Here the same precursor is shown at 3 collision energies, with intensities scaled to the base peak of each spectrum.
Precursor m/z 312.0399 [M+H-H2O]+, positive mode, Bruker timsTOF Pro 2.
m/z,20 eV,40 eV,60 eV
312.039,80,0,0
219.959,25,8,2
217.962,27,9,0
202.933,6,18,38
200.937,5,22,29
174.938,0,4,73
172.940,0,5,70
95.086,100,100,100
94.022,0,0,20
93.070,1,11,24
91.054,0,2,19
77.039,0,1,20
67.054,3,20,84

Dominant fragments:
217.962 C7H6BrFNO+; 200.937 C7H3BrFO+; 172.940 C6H3BrF+; 95.086 C7H11+; 94.022 C6H3F+; 93.070 C7H9+; 91.054 C7H7+; 67.054 C5H7+
Composition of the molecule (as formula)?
C14H17BrFNO2
Inferred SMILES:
CC1(O)CCC(NC(=O)c2ccc(Br)c(F)c2)CC1
